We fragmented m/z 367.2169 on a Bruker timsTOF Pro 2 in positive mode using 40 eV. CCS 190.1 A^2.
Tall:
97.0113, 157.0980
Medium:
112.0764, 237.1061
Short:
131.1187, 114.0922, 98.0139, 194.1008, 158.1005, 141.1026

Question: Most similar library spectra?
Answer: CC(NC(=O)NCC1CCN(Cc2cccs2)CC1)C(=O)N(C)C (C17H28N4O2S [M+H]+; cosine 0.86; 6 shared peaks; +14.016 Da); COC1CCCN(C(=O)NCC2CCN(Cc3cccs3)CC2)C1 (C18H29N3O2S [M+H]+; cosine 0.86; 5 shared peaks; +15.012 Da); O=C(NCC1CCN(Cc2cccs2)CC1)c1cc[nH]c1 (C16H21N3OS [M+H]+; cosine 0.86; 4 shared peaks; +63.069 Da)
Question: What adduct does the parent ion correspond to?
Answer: [M+H]+
Question: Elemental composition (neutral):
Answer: C18H30N4O2S
Question: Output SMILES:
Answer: C1CN(Cc2cccs2)CCC1CNC(=O)NCC1CN(C)CCO1
